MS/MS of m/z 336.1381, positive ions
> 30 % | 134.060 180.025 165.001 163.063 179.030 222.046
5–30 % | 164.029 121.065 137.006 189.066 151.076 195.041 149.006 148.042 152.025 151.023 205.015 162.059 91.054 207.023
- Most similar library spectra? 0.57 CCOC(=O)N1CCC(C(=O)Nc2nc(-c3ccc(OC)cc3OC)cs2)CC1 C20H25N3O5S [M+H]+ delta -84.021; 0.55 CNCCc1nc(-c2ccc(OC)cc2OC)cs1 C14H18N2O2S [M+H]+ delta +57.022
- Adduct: [M+H]+
- Formula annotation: C16H21N3O3S
- Write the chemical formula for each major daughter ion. 222.046 C10H10N2O2S+; 180.025 C7H6N3OS+; 179.030 C8H7N2OS+; 164.029 C7H6N3S+; 121.065 C8H9O+
- What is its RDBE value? 8
- Structure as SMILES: COc1ccc(-c2csc(NC(=O)NC(C)(C)C)n2)c(OC)c1
- Which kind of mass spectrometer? Bruker timsTOF Pro 2
- Which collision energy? 60 eV
- Collision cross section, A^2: 181.6
